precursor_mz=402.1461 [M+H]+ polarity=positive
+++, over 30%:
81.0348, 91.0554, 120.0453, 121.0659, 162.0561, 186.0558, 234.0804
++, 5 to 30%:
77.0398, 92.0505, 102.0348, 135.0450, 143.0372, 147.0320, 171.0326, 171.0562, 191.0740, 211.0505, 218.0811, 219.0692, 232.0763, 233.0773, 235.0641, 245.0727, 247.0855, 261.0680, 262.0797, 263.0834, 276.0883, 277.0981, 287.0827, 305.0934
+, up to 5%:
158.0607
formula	C23H19N3O4
precursor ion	C23H20N3O4+
fragments	162.0561 C9H8NO2+, 121.0659 C8H9O+, 120.0453 C7H6NO+, 91.0554 C7H7+, 81.0348 C5H5O+
diagnostic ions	91.0554 = benzyl/tropylium
smiles	Oc1ccccc1-c1n[nH]c2c1C(c1cccc(OC)c1)N(Cc1ccco1)C2=O
instrument	Bruker timsTOF Pro 2
collision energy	60 eV
ccs	194.6
